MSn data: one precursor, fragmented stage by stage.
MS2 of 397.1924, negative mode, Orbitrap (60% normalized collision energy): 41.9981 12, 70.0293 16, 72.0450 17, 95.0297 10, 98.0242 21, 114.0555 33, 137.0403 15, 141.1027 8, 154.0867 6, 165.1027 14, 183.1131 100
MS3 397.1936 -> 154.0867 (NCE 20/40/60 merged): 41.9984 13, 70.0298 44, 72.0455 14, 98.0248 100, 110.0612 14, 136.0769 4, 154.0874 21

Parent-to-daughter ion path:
C23H26FN2O3- -(C15H14FNO)-> C8H12NO2-
{"adduct": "[M-H]-", "formula": "C23H27FN2O3", "smiles": "CC(O)(CNC(=O)C1CCCN(C(=O)Cc2ccccc2)C1)c1ccc(F)cc1"}
